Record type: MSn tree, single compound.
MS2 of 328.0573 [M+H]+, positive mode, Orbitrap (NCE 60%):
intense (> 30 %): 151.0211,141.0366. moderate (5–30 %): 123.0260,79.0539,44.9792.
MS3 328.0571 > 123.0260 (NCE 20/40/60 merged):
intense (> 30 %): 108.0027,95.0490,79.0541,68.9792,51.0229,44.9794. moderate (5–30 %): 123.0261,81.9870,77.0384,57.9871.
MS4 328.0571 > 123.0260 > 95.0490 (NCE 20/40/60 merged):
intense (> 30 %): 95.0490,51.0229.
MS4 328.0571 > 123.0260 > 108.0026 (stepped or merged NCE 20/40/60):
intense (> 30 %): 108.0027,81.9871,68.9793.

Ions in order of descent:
C16H14N3OS2+ -(C9H7N3OS)-> C7H7S+ -(CH3)-> C6H4S+
Q: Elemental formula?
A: C16H13N3OS2
Q: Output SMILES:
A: c1(C(=O)Nc2nc(-c3ccccn3)cs2)cccc(SC)c1
